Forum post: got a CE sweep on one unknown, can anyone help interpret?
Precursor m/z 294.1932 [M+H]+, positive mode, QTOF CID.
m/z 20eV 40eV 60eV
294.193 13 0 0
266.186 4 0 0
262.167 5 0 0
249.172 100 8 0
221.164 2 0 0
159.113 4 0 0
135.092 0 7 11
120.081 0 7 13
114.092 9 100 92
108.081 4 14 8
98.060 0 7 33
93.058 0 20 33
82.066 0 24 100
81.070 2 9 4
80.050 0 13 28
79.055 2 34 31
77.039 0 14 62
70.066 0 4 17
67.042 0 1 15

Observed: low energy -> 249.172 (C13H21N4O+) base peak; high energy -> 82.066 (C5H8N+) base peak.
Formula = C14H23N5O2
Smiles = COCC1(C(N)=O)CCCN1Cc1cn(CC2CC2)nn1
Name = 1-{[1-(cyclopropylmethyl)-1H-1,2,3-triazol-4-yl]methyl}-2-(methoxymethyl)pyrrolidine-2-carboxamide
